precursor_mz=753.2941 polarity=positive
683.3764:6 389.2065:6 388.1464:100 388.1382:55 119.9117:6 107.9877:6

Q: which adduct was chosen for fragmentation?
[2M+Na]+
Composition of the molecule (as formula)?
C21H20FN3O2
RDBE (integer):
13
MS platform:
Bruker timsTOF Pro 2
Which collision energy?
20 eV
Collision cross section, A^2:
263.9
